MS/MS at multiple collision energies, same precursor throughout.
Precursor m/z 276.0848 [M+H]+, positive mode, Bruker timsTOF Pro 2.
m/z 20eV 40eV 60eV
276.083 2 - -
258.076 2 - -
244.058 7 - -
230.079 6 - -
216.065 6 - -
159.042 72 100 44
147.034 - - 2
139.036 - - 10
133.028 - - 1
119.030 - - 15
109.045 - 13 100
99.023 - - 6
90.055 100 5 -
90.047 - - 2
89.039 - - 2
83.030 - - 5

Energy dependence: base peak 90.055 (C3H8NO2+) at low CE -> 109.045 (C7H6F+) at high CE.
Formula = C12H12F3NO3
Smiles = COC(=O)CNC(=O)Cc1ccc(C(F)(F)F)cc1
